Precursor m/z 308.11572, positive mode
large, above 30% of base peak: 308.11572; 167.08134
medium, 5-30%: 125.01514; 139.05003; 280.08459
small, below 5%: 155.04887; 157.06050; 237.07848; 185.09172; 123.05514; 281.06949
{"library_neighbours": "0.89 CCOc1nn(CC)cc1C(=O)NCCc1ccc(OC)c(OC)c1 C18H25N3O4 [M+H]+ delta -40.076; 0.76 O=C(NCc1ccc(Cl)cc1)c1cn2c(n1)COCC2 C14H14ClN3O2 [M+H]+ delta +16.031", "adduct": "[M+H]+", "candidate_formulas": "C15H18ClN3O2 (-1.0 ppm), C13H14FN5O3 (+1.2 ppm), C8H17F4N5OS (-1.8 ppm), C9H19F2NO8 (+1.9 ppm); 20 CHNOPSFCl formulas within 5 ppm", "formula": "C15H18ClN3O2", "groups": "amide, benzene ring, pyrazole, aryl chloride", "smiles": "CCOc1nn(CC)cc1C(=O)NCc1ccc(Cl)cc1", "instrument": "Orbitrap ID-X", "collision_energy": "NCE 20%"}
